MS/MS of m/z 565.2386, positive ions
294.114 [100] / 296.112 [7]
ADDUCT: [2M+Na]+
FORMULA: C13H21NO3S
FRAGMENTS: 294.114 C13H21NNaO3S+
INSTRUMENT: Bruker timsTOF Pro 2
COLLISION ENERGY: 20 eV
CCS: 252.2
